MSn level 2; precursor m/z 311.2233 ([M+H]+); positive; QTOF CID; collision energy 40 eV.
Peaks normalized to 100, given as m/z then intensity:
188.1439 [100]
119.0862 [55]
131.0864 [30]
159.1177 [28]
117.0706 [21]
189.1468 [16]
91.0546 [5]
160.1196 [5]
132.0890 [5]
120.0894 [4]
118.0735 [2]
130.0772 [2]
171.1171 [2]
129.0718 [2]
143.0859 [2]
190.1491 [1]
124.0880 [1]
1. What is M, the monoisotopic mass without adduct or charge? 310.2157
2. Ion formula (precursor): C19H27N4+
3. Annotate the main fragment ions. 188.1439 C13H18N+, 159.1177 C12H15+, 131.0864 C10H11+, 119.0862 C9H11+, 117.0706 C9H9+
4. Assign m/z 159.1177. C12H15+
5. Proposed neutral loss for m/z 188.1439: C6H9N3
6. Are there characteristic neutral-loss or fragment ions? 91.0546 = benzyl/tropylium
7. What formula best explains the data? C19H26N4
8. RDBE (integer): 9
9. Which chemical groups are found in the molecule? tertiary amine; benzene ring; pyrrolidine
10. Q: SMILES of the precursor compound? CCc1ccc(C2CCN(Cc3nnc4n3CCCC4)C2)cc1
